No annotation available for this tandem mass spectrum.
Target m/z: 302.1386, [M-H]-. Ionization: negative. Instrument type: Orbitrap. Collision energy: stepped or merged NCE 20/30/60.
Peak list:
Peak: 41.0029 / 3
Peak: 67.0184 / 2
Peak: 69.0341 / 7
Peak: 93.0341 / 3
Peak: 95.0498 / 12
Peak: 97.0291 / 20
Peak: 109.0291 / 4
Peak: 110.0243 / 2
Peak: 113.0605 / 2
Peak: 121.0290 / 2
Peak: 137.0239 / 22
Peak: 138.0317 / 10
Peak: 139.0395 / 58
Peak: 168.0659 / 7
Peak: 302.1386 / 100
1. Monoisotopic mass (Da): 303.1471
2. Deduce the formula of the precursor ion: C17H20NO4-
3. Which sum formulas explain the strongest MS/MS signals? 168.0659 C8H10NO3-; 139.0395 C7H7O3-; 138.0317 C7H6O3-; 137.0239 C7H5O3-; 109.0291 C6H5O2-; 95.0498 C6H7O-; 93.0341 C6H5O-; 69.0341 C4H5O-
4. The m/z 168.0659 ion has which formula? C8H10NO3-
5. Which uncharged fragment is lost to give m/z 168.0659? C9H10O
6. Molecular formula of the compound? C17H21NO4
7. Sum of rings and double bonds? 8
8. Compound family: Benzene and substituted derivatives / Phenethylamines
9. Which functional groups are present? phenol, alcohol, secondary amine, benzene ring
10. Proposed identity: fenoterol
11. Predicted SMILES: CC(Cc1ccc(O)cc1)NCC(O)c1cc(O)cc(O)c1
